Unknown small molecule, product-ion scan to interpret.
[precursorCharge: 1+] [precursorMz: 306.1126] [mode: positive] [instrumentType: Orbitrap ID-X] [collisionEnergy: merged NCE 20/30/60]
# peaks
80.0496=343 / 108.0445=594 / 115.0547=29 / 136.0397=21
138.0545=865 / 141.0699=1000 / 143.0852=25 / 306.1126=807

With [M+H]+ as the ion type, we get M = 306.1126 - 1.0073 = 305.1053.
For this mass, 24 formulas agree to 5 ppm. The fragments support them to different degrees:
C19H15NO3 +0.4 ppm, 100%
C9H13F2N7O3 +1.7 ppm, 100%
C14H16ClN5O +3.2 ppm, 100%
C16H16FNO4 -3.3 ppm, 100%
Candidate C19H15NO3 preferred (+0.4 ppm, RDBE 13); candidates such as C9H13F2N7O3 achieve the same coverage only with more heteroatom kinds.
Peak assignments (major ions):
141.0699 C11H9+, loss of C8H7NO3
138.0545 C7H8NO2+, loss of C12H8O
108.0445 C6H6NO+, loss of C13H10O2
80.0496 C5H6N+, loss of C14H10O3
Substructures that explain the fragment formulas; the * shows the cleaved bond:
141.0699 *Cc1ccc2ccccc2c1
138.0545 *Nc1ccc2c(c1)OCO2
The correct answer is N-(1,3-benzodioxol-5-yl)-2-(2-naphthyl)acetamide, C19H15NO3, SMILES O=C(Cc1ccc2ccccc2c1)Nc1ccc2c(c1)OCO2.
